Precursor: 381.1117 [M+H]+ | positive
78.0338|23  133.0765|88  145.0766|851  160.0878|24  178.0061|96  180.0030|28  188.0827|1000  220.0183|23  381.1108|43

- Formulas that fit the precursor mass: C13H16F4N6OS (+0.5 ppm), C20H17ClN4O2 (+1.1 ppm), C14H24ClF3O4S (+2.2 ppm), C18H16N6O2S (-2.9 ppm), C14H21ClF4O5 (+8.0 ppm); 159 CHNOPSFCl formulas within 10 ppm
- Candidate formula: C20H17ClN4O2
- SMILES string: Cc1nc2ccccn2c1CNC(=O)c1c(-c2ccccc2Cl)noc1C
- Instrument: Bruker timsTOF Pro 2
- Which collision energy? 40 eV
- Collision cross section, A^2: 183.7
